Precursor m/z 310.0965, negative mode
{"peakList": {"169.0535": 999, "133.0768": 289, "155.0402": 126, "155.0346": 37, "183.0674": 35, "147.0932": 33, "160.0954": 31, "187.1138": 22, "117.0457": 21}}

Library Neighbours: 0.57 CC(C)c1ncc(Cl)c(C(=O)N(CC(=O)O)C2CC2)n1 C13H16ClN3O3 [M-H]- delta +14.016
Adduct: [M-H]-
Neutral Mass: 311.1037
Formula: C14H18ClN3O3
Smiles: CC(C)c1ncc(Cl)c(C(=O)N(C2CC2)C(C)C(=O)O)n1
Instrument: Bruker timsTOF Pro 2
Collision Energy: 40 eV
Ccs: 183.6
